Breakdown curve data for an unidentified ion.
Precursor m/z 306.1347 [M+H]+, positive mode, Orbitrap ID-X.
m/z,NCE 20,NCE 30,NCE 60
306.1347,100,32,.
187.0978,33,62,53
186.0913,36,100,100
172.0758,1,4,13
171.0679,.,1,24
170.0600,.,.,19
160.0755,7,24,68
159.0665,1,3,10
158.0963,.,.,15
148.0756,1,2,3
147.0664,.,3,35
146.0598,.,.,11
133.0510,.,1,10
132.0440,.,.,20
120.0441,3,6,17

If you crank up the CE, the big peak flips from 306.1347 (C17H16N5O+) to 186.0913 (C12H12NO+).
Fragments	187.0978 C10H11N4+; 186.0913 C12H12NO+; 172.0758 C11H10NO+; 171.0679 C11H9NO+; 170.0600 C11H8NO+; 160.0755 C10H10NO+; 158.0963 C11H12N+; 147.0664 C7H7N4+
Formula	C17H15N5O
Smiles	N#Cc1nccnc1N1CCCC(c2nc3ccccc3o2)C1
Name	3-[3-(1,3-Benzoxazol-2-yl)piperidin-1-yl]pyrazine-2-carbonitrile
